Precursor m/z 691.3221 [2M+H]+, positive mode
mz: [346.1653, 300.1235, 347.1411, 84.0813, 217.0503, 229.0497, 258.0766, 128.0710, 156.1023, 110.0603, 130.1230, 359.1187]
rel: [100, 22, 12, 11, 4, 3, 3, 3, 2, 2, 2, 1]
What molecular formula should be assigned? C19H23NO5. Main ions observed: 346.1653 C19H24NO5+; 300.1235 C17H18NO4+; 84.0813 C5H10N+. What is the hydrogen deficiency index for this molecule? 9. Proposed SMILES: CCOC1CCCN(C(=O)Cc2cc(=O)oc3cc(OC)ccc23)C1. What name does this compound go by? 4-[2-(3-ethoxypiperidin-1-yl)-2-oxoethyl]-7-methoxy-2H-chromen-2-one. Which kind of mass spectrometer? Bruker timsTOF Pro 2. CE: 20/40/60 eV combined. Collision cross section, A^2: 252.7.
